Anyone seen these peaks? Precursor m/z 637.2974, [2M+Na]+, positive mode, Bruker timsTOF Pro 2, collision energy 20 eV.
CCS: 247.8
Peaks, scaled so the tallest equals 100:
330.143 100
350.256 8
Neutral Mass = 307.1532
Formula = C15H21N3O4
